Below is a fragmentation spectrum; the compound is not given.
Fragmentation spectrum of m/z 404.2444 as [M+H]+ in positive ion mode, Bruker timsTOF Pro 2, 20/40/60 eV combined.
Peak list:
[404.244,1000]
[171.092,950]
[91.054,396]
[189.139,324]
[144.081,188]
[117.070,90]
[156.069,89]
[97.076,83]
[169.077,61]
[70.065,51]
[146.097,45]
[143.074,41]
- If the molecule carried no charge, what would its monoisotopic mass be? 403.2372
- Fragment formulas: 189.139 C12H17N2+, 171.092 C11H11N2+, 169.077 C11H9N2+, 156.069 C10H8N2+, 144.081 C10H10N+, 117.070 C9H9+, 97.076 C5H9N2+, 91.054 C7H7+
- Composition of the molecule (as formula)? C24H29N5O
- Which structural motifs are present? amide, tertiary amine, benzene ring, piperazine, imidazole
- Output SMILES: CC(NC(=O)CN1CCN(Cc2ccccc2)CC1)c1ccc(-n2ccnc2)cc1
